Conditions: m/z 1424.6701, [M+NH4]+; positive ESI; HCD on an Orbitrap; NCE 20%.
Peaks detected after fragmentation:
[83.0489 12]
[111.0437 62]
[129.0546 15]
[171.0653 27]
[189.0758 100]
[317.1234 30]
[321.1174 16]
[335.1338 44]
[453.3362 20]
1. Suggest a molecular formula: C66H102O32
2. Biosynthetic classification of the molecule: Terpenoids; Triterpenoids; Oleanane triterpenoids
3. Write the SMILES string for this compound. CC(=O)OC1C(C)OC(OC(=O)C23CCC(C)(C)CC2C2=CCC4C5(C)CCC(OC6OC(C(=O)O)C(O)C(O)C6OC6OC(CO)C(O)C(O)C6O)C(C)(C=O)C5CCC4(C)C2(C)CC3)C(OC2OC(C)C(OC3OCC(O)C(O)C3O)C(O)C2O)C1OC1OC(CO)C(O)C1O
4. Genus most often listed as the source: Gypsophila
